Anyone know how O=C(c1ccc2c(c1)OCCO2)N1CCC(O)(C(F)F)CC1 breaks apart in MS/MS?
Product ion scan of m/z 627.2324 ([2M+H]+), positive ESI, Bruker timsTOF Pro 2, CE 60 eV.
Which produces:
- S > 30 %: 163.0390
- M 5–30 %: 114.0720; 166.1262
- W ≤ 5 %: 172.0882
